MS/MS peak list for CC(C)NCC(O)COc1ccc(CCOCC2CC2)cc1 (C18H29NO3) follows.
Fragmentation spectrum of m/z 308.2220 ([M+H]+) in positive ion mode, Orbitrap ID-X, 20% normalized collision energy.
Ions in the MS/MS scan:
55.0542 2 C4H7+
72.0807 7 C4H10N+
74.0600 3 C3H8NO+
98.0964 4 C6H12N+
116.1070 15 C6H14NO+
161.0962 2 C11H13O+
177.0913 2 C11H13O2+
308.2222 100 C18H30NO3+
